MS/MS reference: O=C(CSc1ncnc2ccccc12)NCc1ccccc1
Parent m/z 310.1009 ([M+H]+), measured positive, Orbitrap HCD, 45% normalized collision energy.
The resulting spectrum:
+++ (30-100%)	203.0274 / 177.0481 / 175.0325 / 163.0324 / 144.0682 / 91.0542
++ (5-30%)	176.0403 / 147.0552 / 146.0713 / 135.0264 / 131.0604 / 107.0491 / 54.0339
+ (0-5%)	310.1007 / 236.1180 / 162.0245 / 129.0447 / 119.0603 / 79.0542
